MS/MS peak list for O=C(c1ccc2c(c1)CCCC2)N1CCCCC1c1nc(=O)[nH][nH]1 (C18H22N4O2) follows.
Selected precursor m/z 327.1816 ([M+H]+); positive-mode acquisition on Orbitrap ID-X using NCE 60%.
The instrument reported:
91.054	44	C7H7+
116.062	9	C9H8+
129.070	11	C10H9+
131.085	11	C10H11+
149.096	22
159.080	100	C11H11O+
